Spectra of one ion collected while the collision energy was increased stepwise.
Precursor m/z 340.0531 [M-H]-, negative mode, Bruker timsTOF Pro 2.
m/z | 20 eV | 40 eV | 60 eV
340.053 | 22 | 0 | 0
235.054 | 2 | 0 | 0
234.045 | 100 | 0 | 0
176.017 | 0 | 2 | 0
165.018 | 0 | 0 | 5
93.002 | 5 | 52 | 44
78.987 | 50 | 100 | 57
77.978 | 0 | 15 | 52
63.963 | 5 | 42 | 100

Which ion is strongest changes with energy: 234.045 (C11H9ClN3O-) at the low end, 63.963 (O2S-) at the high end.
{"formula": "C14H16ClN3O3S", "smiles": "Cc1nn(-c2ccc(Cl)cc2)cc1C(=O)NCCS(C)(=O)=O"}
